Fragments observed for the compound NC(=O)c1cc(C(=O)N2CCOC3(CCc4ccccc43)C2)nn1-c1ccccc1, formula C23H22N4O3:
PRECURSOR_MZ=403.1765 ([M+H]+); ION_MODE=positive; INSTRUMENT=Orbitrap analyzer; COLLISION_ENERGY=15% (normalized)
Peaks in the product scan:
44.0494 : 0.030 = C2H6N+, 129.0697 : 0.106 = C10H9+, 172.1121 : 0.029 = C12H14N+, 232.0717 : 0.038 = C11H10N3O3+, 257.1031 : 0.139 = C13H13N4O2+, 275.1140 : 1.000 = C13H15N4O3+,
403.1761 : 0.448 = C23H23N4O3+
